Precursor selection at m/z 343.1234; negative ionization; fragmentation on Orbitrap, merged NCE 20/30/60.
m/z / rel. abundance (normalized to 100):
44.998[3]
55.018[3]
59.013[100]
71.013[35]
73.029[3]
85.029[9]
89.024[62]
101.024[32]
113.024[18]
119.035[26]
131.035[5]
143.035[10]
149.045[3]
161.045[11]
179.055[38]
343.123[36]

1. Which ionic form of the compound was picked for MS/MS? [M-H]-
2. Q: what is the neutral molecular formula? C12H24O11
3. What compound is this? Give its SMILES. OCC(O)C(O)C(OC1OC(CO)C(O)C(O)C1O)C(O)CO
4. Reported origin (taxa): Helianthus annuus
